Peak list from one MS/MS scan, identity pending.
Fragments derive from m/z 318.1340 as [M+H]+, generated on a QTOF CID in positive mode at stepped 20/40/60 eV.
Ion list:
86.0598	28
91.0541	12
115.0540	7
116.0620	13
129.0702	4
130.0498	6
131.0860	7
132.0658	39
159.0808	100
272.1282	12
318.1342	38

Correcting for [M+H]+, the parent compound comes out at 318.1340 - 1.0073 = 317.1267 Da.
Note: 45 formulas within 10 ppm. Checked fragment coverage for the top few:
C17H19NO5 +1.3 ppm, 100%
C11H20N5O4P +4.5 ppm, 100%
C10H16FN7O4 +6.1 ppm, 100%
Rather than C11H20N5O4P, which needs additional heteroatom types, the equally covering C17H19NO5 is selected (+1.3 ppm, RDBE 9).
MS2 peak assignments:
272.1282 C16H18NO3+, loss of formic acid (or H2O + CO) (CH2O2)
159.0808 C11H11O+, loss of C6H9NO4
132.0658 C5H10NO3+, loss of C12H10O2
131.0860 C10H11+, loss of C7H9NO5
130.0498 C5H8NO3+, loss of C12H12O2
129.0702 C10H9+, loss of C7H11NO5
116.0620 C9H8+, loss of C8H12NO5
115.0540 C9H7+, loss of C8H13NO5
86.0598 C4H8NO+, loss of C13H12O4
The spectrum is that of 4-[2-(6,7-dimethyl-1-benzofuran-3-yl)acetyl]morpholine-2-carboxylic acid, C17H19NO5, SMILES N1(C(=O)Cc2coc3c(C)c(C)ccc23)CCOC(C(=O)O)C1.
